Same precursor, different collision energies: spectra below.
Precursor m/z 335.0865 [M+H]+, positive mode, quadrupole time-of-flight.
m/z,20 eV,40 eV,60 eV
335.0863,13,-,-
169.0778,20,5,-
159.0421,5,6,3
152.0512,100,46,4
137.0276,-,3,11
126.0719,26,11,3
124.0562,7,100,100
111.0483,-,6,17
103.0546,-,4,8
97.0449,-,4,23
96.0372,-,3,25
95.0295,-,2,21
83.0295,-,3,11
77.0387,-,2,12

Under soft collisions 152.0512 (C8H7FNO+) leads; under hard collisions 124.0562 (C7H7FN+) leads.
- What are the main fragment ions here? 169.0778 C8H10FN2O+, 152.0512 C8H7FNO+, 126.0719 C7H9FN+, 124.0562 C7H7FN+, 97.0449 C6H6F+, 96.0372 C6H5F+, 95.0295 C6H4F+, 77.0387 C6H5+
- Formula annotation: C16H15FN2O3S
- Enter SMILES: CN(C(=O)NC1CS(=O)(=O)c2ccccc21)c1ccc(F)cc1
- Known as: 3-(1,1-dioxo-2,3-dihydro-1lambda6-benzothiophen-3-yl)-1-(4-fluorophenyl)-1-methylurea
